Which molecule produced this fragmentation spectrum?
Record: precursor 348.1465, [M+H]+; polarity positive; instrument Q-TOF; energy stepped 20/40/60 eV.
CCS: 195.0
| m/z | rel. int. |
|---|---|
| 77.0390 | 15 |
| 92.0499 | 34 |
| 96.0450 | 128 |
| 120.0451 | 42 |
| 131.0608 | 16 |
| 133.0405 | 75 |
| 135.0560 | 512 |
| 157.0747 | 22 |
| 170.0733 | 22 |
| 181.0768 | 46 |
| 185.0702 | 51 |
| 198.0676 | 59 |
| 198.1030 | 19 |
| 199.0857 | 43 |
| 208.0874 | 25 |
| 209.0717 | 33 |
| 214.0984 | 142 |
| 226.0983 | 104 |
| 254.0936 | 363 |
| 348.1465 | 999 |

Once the [M+H]+ adduct is accounted for, M = 348.1465 - 1.0073 = 347.1392 Da.
Taking C19H17N5O2 from the 63 candidates at 10 ppm (+2.9 ppm error, RDBE 14).
Taking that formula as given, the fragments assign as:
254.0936 C14H12N3O2+, loss of C5H6N2
226.0983 C13H12N3O+, loss of C6H6N2O
214.0984 C12H12N3O+, loss of C7H6N2O
198.0676 C11H8N3O+, loss of C8H10N2O
181.0768 C12H9N2+, loss of C7H9N3O2
135.0560 C7H7N2O+, loss of C12H11N3O
133.0405 C7H5N2O+, loss of C12H13N3O
The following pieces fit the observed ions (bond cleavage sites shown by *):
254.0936 *C(=O)c1cccc(NC(=O)c2n[nH]c3c2CCC3)c1
226.0983 *c1cccc(NC(=O)c2n[nH]c3c2CCC3)c1
214.0984 *Nc1cccc(C(=O)Nc2ccncc2)c1
135.0560 *C(=O)c1n[nH]c2c1CCC2
Compound: N-{3-[(pyridin-4-yl)carbamoyl]phenyl}-1H,4H,5H,6H-cyclopenta[c]pyrazole-3-carboxamide. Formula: C19H17N5O2. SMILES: O=C(Nc1cccc(C(=O)Nc2ccncc2)c1)c1n[nH]c2c1CCC2.
